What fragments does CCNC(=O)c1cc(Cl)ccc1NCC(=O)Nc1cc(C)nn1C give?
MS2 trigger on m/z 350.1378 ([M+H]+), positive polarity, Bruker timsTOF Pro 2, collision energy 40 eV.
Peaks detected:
strong (>30%): 166.006
medium (5-30%): 112.088 113.071 124.088 138.067 150.067 154.006 165.022 277.085
weak (<5%): 211.063 252.100
